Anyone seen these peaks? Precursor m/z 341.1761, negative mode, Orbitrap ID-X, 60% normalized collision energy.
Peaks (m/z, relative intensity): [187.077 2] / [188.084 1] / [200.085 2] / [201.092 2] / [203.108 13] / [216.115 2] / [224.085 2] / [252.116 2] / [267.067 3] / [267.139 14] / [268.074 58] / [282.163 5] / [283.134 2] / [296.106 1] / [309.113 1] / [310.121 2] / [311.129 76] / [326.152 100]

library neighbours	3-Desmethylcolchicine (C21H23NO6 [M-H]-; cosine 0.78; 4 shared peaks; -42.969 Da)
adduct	[M-H]-
formula	C21H26O4
class	Steroids and steroid derivatives
smiles	Oc1cc(C(C)C)c(OC)c2c1C1(C)CCC3=C(COC3=O)C1CC2
name	Neotriptophenolide
reported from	Tripterygium wilfordii, Tripterygium hypoglaucum
